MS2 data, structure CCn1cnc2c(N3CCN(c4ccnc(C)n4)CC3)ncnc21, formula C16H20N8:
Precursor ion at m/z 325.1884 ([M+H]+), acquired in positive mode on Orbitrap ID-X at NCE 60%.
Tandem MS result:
216.124 100 C11H14N5+
136.087 59 C7H10N3+
188.093 30 C9H10N5+
190.109 28 C9H12N5+
162.077 15 C7H8N5+
93.045 7 C5H5N2+
109.076 6
147.066 6 C7H7N4+
162.102 6 C9H12N3+
95.060 5 C5H7N2+
201.101 3 C10H11N5+
171.066 3 C9H7N4+
135.066 3 C6H7N4+
70.065 3 C4H8N+
68.049 3 C4H6N+
173.070 2 C8H7N5+
